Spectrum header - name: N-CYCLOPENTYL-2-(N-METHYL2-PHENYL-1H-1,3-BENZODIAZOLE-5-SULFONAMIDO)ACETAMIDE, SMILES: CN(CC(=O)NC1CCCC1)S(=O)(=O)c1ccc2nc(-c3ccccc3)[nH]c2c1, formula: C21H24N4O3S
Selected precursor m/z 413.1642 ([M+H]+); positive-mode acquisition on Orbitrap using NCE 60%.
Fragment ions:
| M/Z | Relative intensity | assignment |
| ----- | ----- | ----- |
| 44.050 | 15.7 | C2H6N+ |
| 166.065 | 21.4 |  |
| 193.076 | 37.7 | C13H9N2+ |
| 194.084 | 34.2 |  |
| 211.087 | 52.7 |  |
| 221.082 | 100.0 |  |
| 226.074 | 7.4 |  |
| 275.048 | 67.7 |  |
